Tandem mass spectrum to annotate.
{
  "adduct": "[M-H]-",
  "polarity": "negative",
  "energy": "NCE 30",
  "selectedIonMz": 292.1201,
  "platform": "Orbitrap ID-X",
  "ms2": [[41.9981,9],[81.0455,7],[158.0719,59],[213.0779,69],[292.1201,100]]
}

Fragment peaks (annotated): 213.0779 C11H9N4O-, 158.0719 C9H8N3-, 41.9981 CNO-. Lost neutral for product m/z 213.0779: C5H5N. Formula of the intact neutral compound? C16H15N5O. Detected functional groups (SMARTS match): amide; pyridine; imidazole. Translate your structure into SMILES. Cc1nccn1-c1ccc(CNC(=O)c2cccnc2)cn1.
